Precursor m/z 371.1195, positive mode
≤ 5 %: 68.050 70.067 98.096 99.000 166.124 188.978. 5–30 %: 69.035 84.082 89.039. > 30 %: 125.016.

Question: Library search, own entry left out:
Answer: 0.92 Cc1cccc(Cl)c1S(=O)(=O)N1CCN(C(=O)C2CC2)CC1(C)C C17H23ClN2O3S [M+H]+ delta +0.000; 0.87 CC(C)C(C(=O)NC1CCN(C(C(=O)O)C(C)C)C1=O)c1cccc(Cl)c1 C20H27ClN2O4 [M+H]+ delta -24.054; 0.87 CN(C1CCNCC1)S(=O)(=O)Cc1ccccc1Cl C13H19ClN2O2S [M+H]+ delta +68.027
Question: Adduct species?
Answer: [M+H]+
Question: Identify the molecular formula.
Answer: C17H23ClN2O3S
Question: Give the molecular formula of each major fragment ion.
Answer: 125.016 C7H6Cl+, 98.096 C6H12N+, 89.039 C7H5+, 84.082 C5H10N+, 69.035 C4H5O+
Question: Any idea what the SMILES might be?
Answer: Cc1c(Cl)cccc1S(=O)(=O)N1CCN(C(=O)C2CC2)CC1(C)C
Question: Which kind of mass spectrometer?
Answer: Bruker timsTOF Pro 2
Question: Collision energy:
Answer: 60 eV
Question: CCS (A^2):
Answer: 180.6
